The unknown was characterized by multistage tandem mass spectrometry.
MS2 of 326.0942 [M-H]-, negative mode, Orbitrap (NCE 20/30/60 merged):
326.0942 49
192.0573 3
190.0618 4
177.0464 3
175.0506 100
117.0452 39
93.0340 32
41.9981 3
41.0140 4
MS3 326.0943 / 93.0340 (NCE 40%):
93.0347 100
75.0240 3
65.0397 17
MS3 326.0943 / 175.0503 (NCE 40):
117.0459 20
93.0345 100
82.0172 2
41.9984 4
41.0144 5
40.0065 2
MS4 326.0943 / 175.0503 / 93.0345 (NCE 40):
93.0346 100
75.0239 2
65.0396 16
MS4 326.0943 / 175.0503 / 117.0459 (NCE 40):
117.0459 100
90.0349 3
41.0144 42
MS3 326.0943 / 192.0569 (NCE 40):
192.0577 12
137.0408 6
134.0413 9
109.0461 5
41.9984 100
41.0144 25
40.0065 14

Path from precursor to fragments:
C17H13FN3O3-, minus C11H8FN3O2 gives C6H5O-
Q: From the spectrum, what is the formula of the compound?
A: C17H14FN3O3
Q: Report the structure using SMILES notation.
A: c1cccc(OCC(=O)Nc2nnc(Cc3ccc(F)cc3)o2)c1
